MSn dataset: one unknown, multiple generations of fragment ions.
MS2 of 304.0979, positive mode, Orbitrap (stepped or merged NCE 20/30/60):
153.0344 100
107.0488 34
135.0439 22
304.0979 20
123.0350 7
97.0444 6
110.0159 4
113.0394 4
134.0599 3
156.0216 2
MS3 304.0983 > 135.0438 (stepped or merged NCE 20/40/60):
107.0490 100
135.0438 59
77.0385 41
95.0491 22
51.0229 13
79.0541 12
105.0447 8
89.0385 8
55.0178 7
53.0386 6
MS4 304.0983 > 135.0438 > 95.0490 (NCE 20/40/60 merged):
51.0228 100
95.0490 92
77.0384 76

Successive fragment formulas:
C16H15FNO4+ -(C8H8FNO2)-> C8H7O2+ -(C2O)-> C6H7O+
{"adduct": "[M+H]+", "formula": "C16H14FNO4", "smiles": "COc1ccc(F)cc1C(=O)NCc1ccc(C(=O)O)cc1"}
